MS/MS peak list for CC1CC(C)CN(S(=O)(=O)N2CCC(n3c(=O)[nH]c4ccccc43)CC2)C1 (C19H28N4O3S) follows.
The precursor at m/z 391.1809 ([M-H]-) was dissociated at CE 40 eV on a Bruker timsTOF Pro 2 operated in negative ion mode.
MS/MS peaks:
s, 30-100% | 133.040
m, 5-30% | 391.180, 214.099, 191.086, 187.087, 176.075, 132.032
